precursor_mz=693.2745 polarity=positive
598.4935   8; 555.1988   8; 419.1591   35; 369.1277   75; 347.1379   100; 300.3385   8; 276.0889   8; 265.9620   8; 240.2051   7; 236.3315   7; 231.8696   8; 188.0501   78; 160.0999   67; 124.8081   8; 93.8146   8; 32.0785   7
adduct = [2M+H]+
formula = C18H19FN2O4
precursor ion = C36H39F2N4O8+
fragments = 188.0501 C11H7FNO+, 160.0999 C10H12N2+
groups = carboxylic acid; amide; methoxy; benzene ring; pyrrolidine; aryl fluoride
smiles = COCC1(C(=O)O)CCN(C(=O)c2c[nH]cc2-c2ccc(F)cc2)C1
name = 1-[4-(4-fluorophenyl)-1H-pyrrole-3-carbonyl]-3-(methoxymethyl)pyrrolidine-3-carboxylic acid
instrument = Bruker timsTOF Pro 2
collision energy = 40 eV
ccs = 247.2
